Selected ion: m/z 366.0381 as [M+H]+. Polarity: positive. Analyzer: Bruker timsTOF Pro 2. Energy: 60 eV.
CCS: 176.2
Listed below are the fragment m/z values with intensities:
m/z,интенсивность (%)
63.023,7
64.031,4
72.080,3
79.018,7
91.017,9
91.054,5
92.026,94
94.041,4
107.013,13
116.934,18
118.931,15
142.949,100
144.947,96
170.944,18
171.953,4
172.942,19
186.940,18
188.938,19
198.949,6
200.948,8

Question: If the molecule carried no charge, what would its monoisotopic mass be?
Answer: 365.0296
Question: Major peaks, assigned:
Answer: 171.953 C6H5BrO+; 170.944 C6H4BrO+; 142.949 C5H4Br+
Question: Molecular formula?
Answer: C13H20BrNO4S
Question: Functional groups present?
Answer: alcohol; sulfonamide; benzene ring; aryl bromide
Question: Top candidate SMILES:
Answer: CCCOc1cc(S(=O)(=O)NC(CC)CO)ccc1Br
Question: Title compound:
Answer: 4-bromo-N-(1-hydroxybutan-2-yl)-3-propoxybenzene-1-sulfonamide
